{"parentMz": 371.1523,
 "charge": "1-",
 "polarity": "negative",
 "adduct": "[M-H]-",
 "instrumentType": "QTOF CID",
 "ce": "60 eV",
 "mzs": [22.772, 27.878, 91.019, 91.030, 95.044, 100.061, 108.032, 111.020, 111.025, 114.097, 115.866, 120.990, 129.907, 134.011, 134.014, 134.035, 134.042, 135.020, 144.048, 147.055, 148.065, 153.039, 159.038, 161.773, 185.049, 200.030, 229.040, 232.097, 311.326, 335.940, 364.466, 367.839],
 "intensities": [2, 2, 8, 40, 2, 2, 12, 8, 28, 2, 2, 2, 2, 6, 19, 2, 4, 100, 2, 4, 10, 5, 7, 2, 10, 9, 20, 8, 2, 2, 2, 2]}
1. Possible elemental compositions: C19H21FN4O3 (-0.5 ppm), C15H30Cl2N2O4 (+3.5 ppm), C16H27F3O4S (+3.7 ppm), C13H23F3N4O5 (-6.7 ppm); 84 CHNOPSFCl formulas within 10 ppm
2. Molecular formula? C19H21FN4O3
3. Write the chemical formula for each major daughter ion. 135.020 C6H3N2O2-; 111.025 C6H4FO-; 91.030 C5H3N2-
4. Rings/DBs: 11
5. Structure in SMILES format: O=C(Nc1ccc(Oc2cccc(F)c2)nc1)N1CCN2CCOCC2C1
